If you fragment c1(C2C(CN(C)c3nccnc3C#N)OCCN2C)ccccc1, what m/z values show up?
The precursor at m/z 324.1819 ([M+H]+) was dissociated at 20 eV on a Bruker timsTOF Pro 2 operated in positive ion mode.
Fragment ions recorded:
Major, 30-100%	147.067	324.182
Moderate, 5-30%	190.123	249.114
Collision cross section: 173.1
